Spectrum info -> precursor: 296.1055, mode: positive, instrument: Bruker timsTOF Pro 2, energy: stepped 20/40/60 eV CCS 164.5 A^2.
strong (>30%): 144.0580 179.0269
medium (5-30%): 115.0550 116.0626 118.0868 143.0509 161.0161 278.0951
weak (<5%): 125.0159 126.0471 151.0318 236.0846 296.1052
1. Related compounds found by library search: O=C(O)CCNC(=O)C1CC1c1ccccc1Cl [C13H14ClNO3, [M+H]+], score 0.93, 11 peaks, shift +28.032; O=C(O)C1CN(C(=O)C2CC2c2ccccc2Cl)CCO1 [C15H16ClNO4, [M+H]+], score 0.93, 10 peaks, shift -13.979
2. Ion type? [M+H]+
3. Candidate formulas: C12H19ClFNO4 (-1.5 ppm), C15H18ClNO3 (+2.4 ppm), C14H18NO4P (+3.0 ppm), C14H15F2N3S (+9.3 ppm), C10H16ClF2N5O (-9.9 ppm); 36 CHNOPSFCl formulas within 10 ppm
4. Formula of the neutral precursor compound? C15H18ClNO3
5. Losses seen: H2O (water) to 278.0951
6. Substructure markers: 125.0159 = chlorobenzyl
7. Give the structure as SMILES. CCN(CCC(=O)O)C(=O)C1CC1c1ccccc1Cl
